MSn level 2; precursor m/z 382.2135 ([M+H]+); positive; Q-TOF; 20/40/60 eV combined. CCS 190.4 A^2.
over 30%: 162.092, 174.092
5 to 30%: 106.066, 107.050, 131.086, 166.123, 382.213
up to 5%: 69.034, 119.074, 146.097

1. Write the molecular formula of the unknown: C22H27N3O3
2. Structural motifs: lactam, phenol, urea, benzene ring
3. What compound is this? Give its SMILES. c1cc(N2CCCC2=O)ccc1CNC(=O)NC(C)CCc1ccc(O)cc1
4. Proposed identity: 3-[4-(4-hydroxyphenyl)butan-2-yl]-1-{[4-(2-oxopyrrolidin-1-yl)phenyl]methyl}urea
